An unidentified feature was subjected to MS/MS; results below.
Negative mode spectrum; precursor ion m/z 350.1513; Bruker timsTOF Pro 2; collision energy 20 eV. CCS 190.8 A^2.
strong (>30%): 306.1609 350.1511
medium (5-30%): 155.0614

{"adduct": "[M-H]-", "formula": "C20H21N3O3", "name": "1-(2-phenylpyrimidine-5-carbonyl)-octahydro-1H-indole-2-carboxylic acid", "smiles": "O=C(O)C1CC2CCCCC2N1C(=O)c1cnc(-c2ccccc2)nc1"}
